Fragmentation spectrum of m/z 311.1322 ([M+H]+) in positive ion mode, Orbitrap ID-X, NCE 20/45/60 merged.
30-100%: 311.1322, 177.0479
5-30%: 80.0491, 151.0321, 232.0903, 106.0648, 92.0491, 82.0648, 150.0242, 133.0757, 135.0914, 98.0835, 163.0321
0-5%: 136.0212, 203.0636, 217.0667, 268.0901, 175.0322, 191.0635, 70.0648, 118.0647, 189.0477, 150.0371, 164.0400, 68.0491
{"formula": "C17H18N4S", "groups": "tertiary amine; aniline nitrogen; benzene ring; pyridine; piperazine", "name": "3-{4-[(pyridin-4-yl)methyl]piperazin-1-yl}-1,2-benzothiazole", "smiles": "c1ccc2c(N3CCN(Cc4ccncc4)CC3)nsc2c1"}
